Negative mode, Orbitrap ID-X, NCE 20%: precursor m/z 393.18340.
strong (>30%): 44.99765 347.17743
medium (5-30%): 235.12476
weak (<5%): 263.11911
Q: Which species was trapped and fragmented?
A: [M+HCOO]-
Q: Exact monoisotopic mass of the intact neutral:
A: 348.1849
Q: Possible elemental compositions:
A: C19H25FN2O3 (+0.8 ppm), C16H30Cl2N4 (+1.3 ppm), C18H30ClFO3 (-4.5 ppm); 22 CHNOPSFCl formulas within 5 ppm
Q: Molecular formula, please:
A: C19H25FN2O3
Q: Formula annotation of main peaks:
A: 347.17743 C19H24FN2O3-; 235.12476 C13H16FN2O-
Q: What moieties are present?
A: amide; alcohol; benzene ring; piperidine; aryl fluoride
Q: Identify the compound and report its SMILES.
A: C1CC(C(=O)NCc2ccc(F)cc2)CCN1C(=O)C1(O)CCCC1
